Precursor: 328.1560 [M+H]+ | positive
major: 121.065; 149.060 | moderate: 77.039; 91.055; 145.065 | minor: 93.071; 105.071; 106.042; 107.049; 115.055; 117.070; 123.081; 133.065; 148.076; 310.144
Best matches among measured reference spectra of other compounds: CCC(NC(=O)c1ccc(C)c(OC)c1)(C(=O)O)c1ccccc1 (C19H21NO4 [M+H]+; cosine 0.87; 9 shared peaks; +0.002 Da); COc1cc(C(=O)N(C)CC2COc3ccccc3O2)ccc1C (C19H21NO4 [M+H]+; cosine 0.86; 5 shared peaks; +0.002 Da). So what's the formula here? C19H21NO4. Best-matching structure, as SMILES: COc1cc(C(=O)NC2(CO)COc3ccccc3C2)ccc1C. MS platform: Bruker timsTOF Pro 2. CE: 40 eV. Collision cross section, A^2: 177.5.
